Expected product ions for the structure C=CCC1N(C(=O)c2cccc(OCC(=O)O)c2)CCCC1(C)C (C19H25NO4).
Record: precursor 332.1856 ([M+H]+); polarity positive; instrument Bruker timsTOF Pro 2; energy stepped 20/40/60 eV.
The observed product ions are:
strong (>30%): 332.1861 179.0349
medium (5-30%): 290.1395 151.0396 112.1125 109.0288
weak (<5%): 121.0289 105.0338 93.0338 92.0260 77.0390
Ion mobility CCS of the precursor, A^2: 178.8
